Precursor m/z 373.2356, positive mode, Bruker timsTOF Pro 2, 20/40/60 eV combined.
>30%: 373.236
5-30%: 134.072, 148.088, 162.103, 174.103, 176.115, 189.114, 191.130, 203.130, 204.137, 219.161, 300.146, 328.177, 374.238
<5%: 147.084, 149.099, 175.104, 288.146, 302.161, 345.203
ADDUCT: [M+H]+
FORMULA: C19H28N6O2
SMILES: Cc1cc(CN(C)C(=O)c2nc(C)c(C)c(N3CCC(N(C)C)C3)n2)no1
